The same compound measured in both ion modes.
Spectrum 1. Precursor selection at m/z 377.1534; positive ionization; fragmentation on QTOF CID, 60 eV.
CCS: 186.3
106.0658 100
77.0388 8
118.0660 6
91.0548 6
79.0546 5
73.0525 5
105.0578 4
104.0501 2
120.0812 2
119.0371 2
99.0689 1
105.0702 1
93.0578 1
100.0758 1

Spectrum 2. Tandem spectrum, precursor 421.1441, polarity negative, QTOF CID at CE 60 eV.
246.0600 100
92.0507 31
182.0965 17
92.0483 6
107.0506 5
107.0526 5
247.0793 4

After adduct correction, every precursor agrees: 376.1461 from 377.1534 as [M+H]+, 376.1459 from 421.1441 as [M+HCOO]-.
Which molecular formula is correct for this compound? C19H24N2O4S
Interpreted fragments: from the [M+HCOO]- precursor, 246.0600 C13H12NO2S-; 92.0507 C6H6N-
What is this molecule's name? N-(3-hydroxypropyl)-3-(N-phenyl-4-methylbenzenesulfonamido)propanamide
Translate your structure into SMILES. Cc1ccc(S(=O)(=O)N(CCC(=O)NCCCO)c2ccccc2)cc1
